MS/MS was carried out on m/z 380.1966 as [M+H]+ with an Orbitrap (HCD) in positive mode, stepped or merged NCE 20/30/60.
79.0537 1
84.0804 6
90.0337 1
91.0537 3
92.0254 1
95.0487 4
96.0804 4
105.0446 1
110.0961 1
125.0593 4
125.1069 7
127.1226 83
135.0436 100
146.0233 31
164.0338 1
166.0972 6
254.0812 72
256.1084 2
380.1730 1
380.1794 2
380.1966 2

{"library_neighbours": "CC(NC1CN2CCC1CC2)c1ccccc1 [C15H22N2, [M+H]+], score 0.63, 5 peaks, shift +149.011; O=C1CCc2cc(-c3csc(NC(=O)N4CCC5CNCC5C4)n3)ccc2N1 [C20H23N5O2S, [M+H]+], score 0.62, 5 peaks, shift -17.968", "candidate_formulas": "C14H26F5N3O3 (-0.3 ppm), C22H25N3O3 (-0.7 ppm), C16H26N7O2P (+2.0 ppm), C15H25N9OS (-2.5 ppm), C15H30FN5OS2 (+4.6 ppm); 29 CHNOPSFCl formulas within 5 ppm", "formula": "C22H25N3O3", "fragments": "254.0812 C15H12NO3+, 146.0233 C8H4NO2+, 135.0436 C8H7O2+, 127.1226 C7H15N2+, 125.1069 C7H13N2+", "groups": "amide; methoxy; tertiary amine; benzene ring; piperazine; pyrrolidine", "smiles": "COc1ccc(C(=O)Nc2ccccc2C(=O)N2CCN3CCCC3C2)cc1"}
